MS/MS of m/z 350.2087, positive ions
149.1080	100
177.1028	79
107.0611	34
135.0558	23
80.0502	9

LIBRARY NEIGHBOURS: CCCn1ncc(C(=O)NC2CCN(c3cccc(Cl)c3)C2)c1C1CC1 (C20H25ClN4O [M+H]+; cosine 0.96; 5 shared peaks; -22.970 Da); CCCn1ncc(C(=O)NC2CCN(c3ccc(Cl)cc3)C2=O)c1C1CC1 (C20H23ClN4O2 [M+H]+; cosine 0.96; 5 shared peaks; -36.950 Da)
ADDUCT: [M+H]+
CANDIDATE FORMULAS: C11H27N9O2S (+1.7 ppm), C18H27N3O4 (+3.6 ppm), C15H31N3O4S (-6.0 ppm), C9H26F3N9S (+8.7 ppm); 29 CHNOPSFCl formulas within 10 ppm
FORMULA: C18H27N3O4
SMILES: CCCn1ncc(C(=O)NCC(C(=O)O)C2CCOCC2)c1C1CC1
INSTRUMENT: Bruker timsTOF Pro 2
COLLISION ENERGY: 40 eV
CCS: 187.4
